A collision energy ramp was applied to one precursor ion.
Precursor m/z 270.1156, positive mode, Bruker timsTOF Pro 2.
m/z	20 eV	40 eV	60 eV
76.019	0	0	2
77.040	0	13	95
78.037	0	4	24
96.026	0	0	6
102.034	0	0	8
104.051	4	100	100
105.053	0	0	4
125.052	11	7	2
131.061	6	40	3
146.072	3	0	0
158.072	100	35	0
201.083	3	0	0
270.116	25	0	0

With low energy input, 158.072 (C9H8N3+) is the prominent product ion; with high energy input, 104.051 (C7H6N+) is.
1. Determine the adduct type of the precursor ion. [M+H]+
2. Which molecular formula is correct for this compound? C14H12FN5
3. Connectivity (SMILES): Fc1cccnc1NCc1ccc(-n2cncn2)cc1
